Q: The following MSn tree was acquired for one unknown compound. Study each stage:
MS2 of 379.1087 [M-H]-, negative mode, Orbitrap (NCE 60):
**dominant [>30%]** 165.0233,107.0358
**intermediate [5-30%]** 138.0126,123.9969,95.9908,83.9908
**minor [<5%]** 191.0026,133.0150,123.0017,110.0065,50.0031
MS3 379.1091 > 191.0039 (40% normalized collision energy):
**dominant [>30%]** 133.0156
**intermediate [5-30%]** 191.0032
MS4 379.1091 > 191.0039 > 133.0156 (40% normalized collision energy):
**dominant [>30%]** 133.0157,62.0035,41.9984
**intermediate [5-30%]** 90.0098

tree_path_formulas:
C17H15N8OS- -(C10H12N4)-> C7H3N4OS- -(C2H2S)-> C5HN4O-
formula	C17H16N8OS
smiles	O=C(NCc1ccccc1Cn1cncn1)Nc1cn[nH]c1-c1nccs1
